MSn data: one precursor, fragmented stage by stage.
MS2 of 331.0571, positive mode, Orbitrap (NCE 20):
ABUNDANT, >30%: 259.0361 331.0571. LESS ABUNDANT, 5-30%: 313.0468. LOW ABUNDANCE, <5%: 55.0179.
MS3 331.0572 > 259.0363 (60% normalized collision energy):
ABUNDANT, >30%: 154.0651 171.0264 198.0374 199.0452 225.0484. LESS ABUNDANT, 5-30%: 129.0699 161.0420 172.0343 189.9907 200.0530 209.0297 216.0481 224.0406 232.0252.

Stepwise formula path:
C16H15N2O2S2+ -(C3H4O2)-> C13H11N2S2+
Adduct	[M+H]+
Formula	C16H14N2O2S2
Smiles	Cc1ccc(-c2csc3ncnc(SCCC(=O)O)c23)cc1
Name	TTP 22
